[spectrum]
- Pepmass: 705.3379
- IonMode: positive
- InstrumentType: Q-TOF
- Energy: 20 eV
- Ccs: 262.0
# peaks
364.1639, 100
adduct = [2M+Na]+
formula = C19H23N3O3
fragments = 364.1639 C19H23N3NaO3+
